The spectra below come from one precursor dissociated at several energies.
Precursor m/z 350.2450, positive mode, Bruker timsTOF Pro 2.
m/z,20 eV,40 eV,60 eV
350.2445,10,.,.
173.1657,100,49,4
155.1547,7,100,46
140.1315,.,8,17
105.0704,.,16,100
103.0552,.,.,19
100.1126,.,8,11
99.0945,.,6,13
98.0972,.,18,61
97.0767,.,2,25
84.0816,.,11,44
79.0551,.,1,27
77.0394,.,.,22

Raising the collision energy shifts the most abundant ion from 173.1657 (C9H21N2O+) to 105.0704 (C8H9+).
What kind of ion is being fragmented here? [M+H]+. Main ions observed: 173.1657 C9H21N2O+, 155.1547 C9H19N2+, 140.1315 C8H16N2+, 105.0704 C8H9+, 103.0552 C8H7+, 100.1126 C6H14N+, 98.0972 C6H12N+, 97.0767 C5H9N2+. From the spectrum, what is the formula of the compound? C19H31N3O3. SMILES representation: COCc1cccc(CNC(=O)N2CCN(CC(C)(C)O)C(C)C2)c1.
